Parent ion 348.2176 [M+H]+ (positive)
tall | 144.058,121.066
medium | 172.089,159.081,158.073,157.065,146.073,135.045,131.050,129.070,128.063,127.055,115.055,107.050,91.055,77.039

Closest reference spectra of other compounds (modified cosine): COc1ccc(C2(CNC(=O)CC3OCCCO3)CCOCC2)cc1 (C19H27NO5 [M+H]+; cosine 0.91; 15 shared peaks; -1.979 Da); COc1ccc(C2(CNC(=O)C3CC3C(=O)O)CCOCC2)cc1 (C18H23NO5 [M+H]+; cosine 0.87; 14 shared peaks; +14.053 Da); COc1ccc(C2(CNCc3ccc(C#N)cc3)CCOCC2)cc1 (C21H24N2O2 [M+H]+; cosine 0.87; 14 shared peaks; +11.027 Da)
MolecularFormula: C20H29NO4
Rings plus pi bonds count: 7
Q: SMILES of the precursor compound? COc1ccc(C2(CNC(=O)CC3(OC)CCC3)CCOCC2)cc1
Which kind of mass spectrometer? Bruker timsTOF Pro 2
Energy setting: 60 eV
CCS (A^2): 187.0
